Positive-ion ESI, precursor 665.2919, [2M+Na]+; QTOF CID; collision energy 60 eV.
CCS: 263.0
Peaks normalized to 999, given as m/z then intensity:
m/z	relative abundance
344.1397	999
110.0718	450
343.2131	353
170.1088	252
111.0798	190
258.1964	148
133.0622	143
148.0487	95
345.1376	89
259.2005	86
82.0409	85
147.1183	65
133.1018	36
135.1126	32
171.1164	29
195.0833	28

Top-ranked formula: C16H23N3O2S. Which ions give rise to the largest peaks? 147.1183 C11H15+; 133.1018 C10H13+; 110.0718 C5H8N3+; 82.0409 C3H4N3+. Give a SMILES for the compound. CCn1ncnc1CS(=O)(=O)c1c(C)c(C)c(C)c(C)c1C.
